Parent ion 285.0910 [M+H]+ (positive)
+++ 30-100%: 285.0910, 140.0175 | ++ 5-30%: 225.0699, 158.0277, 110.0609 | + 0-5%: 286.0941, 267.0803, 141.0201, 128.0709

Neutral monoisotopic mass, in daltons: 284.0831. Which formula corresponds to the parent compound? C12H16N2O4S. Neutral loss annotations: C2H4O2 (acetic acid) to 225.0699. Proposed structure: Cc1nc(C(=O)N2CCOC(CC(=O)O)C2)c(C)s1. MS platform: Bruker timsTOF Pro 2. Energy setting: 20 eV. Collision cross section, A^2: 158.9.
